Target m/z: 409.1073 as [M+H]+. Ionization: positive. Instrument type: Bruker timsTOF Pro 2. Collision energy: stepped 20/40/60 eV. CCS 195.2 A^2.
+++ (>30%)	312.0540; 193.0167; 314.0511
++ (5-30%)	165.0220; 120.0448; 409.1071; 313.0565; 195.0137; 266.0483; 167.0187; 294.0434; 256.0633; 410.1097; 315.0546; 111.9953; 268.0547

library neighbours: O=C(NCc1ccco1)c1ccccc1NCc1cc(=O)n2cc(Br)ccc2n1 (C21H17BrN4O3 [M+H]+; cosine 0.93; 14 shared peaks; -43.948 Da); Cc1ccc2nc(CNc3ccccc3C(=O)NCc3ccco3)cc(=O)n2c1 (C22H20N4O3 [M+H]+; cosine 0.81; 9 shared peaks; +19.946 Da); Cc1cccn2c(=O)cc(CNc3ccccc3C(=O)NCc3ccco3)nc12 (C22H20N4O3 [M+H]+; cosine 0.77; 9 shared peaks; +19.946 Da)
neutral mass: 408.0989
candidate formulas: C21H17ClN4O3 (+2.7 ppm), C14H25ClF3N2O2PS (-3.6 ppm), C15H15F2N8O2P (-5.7 ppm), C16H17ClF4N4O2 (+5.9 ppm); 225 CHNOPSFCl formulas within 10 ppm
formula: C21H17ClN4O3
precursor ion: C21H18ClN4O3+
fragments: 312.0540 C16H11ClN3O2+; 294.0434 C16H9ClN3O+; 266.0483 C15H9ClN3+; 256.0633 C14H11ClN3+; 193.0167 C9H6ClN2O+; 165.0220 C8H6ClN2+; 120.0448 C7H6NO+
groups: amide; aniline nitrogen; benzene ring; pyridine; furan; pyrimidine; aryl chloride
smiles: O=C(NCc1ccco1)c1ccccc1NCc1cc(=O)n2cc(Cl)ccc2n1
